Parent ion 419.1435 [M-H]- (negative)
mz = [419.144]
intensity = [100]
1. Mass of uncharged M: 420.1508
2. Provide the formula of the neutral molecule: C24H24N2O3S
3. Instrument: Orbitrap ID-X
4. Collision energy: 20% (normalized)
